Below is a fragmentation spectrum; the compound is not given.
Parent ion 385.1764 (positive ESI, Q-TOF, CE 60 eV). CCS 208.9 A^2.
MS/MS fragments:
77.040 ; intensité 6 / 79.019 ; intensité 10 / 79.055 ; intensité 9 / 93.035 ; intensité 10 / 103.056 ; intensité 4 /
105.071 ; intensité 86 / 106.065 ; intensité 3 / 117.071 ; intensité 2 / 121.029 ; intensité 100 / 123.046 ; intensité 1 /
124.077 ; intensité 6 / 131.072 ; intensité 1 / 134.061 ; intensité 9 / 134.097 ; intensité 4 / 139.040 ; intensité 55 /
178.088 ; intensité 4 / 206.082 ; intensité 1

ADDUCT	[M+H]+
FORMULA	C21H24N2O5
SMILES	Cc1oc(CN(C)C(=O)C2CC(=O)N(CCc3ccccc3)C2)cc1C(=O)O
